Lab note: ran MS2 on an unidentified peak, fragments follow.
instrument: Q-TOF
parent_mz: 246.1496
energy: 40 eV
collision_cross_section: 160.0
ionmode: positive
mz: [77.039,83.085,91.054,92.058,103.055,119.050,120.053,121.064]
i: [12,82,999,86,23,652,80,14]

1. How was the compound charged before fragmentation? [M+H]+
2. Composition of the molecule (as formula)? C15H19NO2
3. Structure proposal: O=C(NC1CCCCC1)C1Cc2ccccc2O1
4. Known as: N-cyclohexyl-2,3-dihydro-1-benzofuran-2-carboxamide
